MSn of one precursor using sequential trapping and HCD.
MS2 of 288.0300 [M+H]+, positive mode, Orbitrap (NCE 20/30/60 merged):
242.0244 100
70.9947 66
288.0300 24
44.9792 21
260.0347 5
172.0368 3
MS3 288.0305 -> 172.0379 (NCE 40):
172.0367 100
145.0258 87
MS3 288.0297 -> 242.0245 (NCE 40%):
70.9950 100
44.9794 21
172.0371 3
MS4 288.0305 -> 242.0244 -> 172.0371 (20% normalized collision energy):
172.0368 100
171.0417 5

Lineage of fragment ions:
C12H9F3NO2S+ -(CH2O2)-> C11H7F3NS+
Assigned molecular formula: C12H8F3NO2S
Give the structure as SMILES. O=C(O)Cc1csc(-c2cccc(C(F)(F)F)c2)n1
